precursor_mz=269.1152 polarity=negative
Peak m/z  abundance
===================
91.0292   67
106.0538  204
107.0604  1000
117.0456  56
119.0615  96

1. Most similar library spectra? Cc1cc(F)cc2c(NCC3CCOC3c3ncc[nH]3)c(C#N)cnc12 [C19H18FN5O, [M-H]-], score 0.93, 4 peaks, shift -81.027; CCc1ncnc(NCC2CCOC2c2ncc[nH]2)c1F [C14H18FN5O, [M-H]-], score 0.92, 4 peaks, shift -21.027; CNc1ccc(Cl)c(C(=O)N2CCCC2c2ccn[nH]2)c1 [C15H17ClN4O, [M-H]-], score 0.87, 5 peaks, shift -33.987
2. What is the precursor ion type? [M-H]-
3. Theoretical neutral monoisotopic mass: 270.1229
4. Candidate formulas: C13H14N6O (-1.6 ppm), C18H16F2 (+1.7 ppm), C8H14F4N6 (+3.2 ppm); 22 CHNOPSFCl formulas within 10 ppm
5. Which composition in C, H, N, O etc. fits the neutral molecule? C13H14N6O
6. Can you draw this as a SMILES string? N#Cc1nccnc1NCC1CCOC1c1ncc[nH]1
7. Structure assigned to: 3-({[(2R,3S)-2-(1H-imidazol-2-yl)oxolan-3-yl]methyl}amino)pyrazine-2-carbonitrile
8. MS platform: Bruker timsTOF Pro 2
9. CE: 60 eV
10. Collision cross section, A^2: 159.3
